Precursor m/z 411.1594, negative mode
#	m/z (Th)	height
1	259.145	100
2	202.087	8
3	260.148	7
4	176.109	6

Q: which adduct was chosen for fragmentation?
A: [M+HCOO]-
Q: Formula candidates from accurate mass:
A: C18H26N2O4S (-0.4 ppm), C18H23F5O2 (-1.7 ppm), C8H22ClF3N10O (-1.8 ppm), C17H31ClO4S (-5.4 ppm); 76 CHNOPSFCl formulas within 10 ppm
Q: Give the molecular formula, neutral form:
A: C18H26N2O4S
Q: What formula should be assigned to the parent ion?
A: C19H27N2O6S-
Q: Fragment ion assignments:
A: 259.145 C15H19N2O2-, 202.087 C12H12NO2-, 176.109 C11H14NO-
Q: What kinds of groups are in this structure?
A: sulfone, methoxy, urea, benzene ring
Q: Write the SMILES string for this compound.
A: COc1ccc(C(NC(=O)N(CCS(C)(=O)=O)C2CC2)C2CC2)cc1
Q: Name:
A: 3-cyclopropyl-1-[cyclopropyl(4-methoxyphenyl)methyl]-3-(2-methanesulfonylethyl)urea
Q: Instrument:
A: Bruker timsTOF Pro 2
Q: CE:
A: 20 eV
Q: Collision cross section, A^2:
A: 199.3
